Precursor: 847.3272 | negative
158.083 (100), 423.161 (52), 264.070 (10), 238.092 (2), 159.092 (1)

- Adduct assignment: [2M-H]-
- Give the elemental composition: C20H28N2O6S
- Which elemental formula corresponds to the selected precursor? C40H55N4O12S2-
- Functional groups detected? carboxylic acid; amide; sulfonamide; benzene ring; piperidine
- What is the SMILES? C(=O)(Cc1ccc(S(=O)(=O)N2CCCCC2)cc1)NC1(CC(=O)O)CCOCC1
- Which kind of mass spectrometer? Bruker timsTOF Pro 2
- Collision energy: 60 eV
- Collision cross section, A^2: 274.9
